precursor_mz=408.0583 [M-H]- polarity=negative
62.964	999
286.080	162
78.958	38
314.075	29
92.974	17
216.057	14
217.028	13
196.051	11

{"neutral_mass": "409.0651", "formula": "C14H15F3N3O6P", "fragments": "286.080 C12H11F3N3O2-, 78.958 O3P-, 62.964 O2P-", "diagnostic_ions": "78.958 = metaphosphate", "class": "Diazanaphthalenes / Benzodiazines", "groups": "aniline nitrogen, benzene ring, morpholine, trifluoromethyl", "smiles": "O=c1[nH]c2cc(C(F)(F)F)c(N3CCOCC3)cc2n(CP(=O)(O)O)c1=O", "name": "Fanapanel", "instrument": "Orbitrap ID-X", "collision_energy": "NCE 60"}
